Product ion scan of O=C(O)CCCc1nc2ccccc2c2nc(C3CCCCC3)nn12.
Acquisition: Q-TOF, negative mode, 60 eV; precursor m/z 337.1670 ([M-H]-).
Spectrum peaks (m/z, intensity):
102.0346 7
116.0381 8
142.0405 100
154.0532 34
155.0478 2
156.0565 51
158.0718 2
181.0499 5 C10H5N4-
182.0592 16
195.0673 3 C11H7N4-
241.1457 11 C14H17N4-
265.1471 13 C16H17N4-
CCS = 190.3
